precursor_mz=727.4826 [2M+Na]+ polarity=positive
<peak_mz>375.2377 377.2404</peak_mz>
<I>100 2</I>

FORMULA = C18H32N4O3
FRAGMENTS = 375.2377 C18H32N4NaO3+
INSTRUMENT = Bruker timsTOF Pro 2
COLLISION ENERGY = 40 eV
CCS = 271.3
